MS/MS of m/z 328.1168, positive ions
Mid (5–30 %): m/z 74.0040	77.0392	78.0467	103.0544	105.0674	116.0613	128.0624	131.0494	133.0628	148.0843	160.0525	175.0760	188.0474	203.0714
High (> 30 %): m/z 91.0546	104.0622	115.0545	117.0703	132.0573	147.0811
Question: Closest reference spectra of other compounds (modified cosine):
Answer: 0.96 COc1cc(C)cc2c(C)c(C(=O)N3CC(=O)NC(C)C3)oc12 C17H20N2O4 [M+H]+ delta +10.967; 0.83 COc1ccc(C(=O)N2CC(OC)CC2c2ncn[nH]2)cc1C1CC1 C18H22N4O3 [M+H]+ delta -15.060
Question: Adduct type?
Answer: [M+H]+
Question: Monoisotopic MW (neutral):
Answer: 327.1082
Question: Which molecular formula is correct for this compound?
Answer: C16H16F3NO3
Question: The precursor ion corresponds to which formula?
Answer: C16H17F3NO3+
Question: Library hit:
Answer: 1-(7-methoxy-3,5-dimethyl-1-benzofuran-2-carbonyl)-3-(trifluoromethyl)azetidine
Question: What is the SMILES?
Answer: COc1cc(C)cc2c(C)c(C(=O)N3CC(C(F)(F)F)C3)oc12
Question: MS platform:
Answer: Bruker timsTOF Pro 2
Question: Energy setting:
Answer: 60 eV
Question: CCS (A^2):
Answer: 172.7
